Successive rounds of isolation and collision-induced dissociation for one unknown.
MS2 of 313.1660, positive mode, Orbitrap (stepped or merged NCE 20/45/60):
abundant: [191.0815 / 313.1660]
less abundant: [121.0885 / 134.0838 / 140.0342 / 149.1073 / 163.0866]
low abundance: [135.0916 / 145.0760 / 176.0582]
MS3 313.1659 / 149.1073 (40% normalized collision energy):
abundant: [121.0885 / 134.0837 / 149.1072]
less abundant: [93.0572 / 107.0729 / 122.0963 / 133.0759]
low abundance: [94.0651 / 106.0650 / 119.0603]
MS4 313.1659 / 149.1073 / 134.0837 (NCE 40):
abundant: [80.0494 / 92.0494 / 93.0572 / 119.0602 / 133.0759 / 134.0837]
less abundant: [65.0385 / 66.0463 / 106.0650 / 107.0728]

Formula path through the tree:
C17H21N4O2+, minus C8H8N2O2 gives C9H13N2+, minus CH3 gives C8H10N2+
Q: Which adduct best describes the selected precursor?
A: [M+H]+
Q: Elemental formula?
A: C17H20N4O2
Q: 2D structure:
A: c1cc(N2CCN(c3ccc(C(=O)O)cn3)CC2)cc(CC)n1
